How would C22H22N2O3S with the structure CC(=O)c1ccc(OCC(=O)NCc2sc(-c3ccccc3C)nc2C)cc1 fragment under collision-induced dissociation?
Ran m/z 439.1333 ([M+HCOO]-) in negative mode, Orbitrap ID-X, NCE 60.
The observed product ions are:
LARGE, >30% | 135.0442
MEDIUM, 5-30% | 70.9954,134.0603,44.9976
SMALL, <5% | 93.0338,188.0528
